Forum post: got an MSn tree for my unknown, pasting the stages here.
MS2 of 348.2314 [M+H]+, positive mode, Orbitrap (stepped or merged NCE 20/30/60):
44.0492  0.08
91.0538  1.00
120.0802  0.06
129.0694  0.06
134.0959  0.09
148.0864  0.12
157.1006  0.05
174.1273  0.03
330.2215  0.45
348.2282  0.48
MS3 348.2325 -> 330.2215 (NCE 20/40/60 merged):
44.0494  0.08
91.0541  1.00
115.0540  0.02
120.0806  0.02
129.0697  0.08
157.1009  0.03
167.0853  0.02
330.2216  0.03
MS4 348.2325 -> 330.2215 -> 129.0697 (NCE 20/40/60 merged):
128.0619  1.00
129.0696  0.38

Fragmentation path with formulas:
C24H30NO+ -(H2O)-> C24H28N+ -(C14H19N)-> C10H9+
formula	C24H29NO
smiles	CN(CC#CCC(O)(c1ccccc1)C1CCCC1)Cc1ccccc1
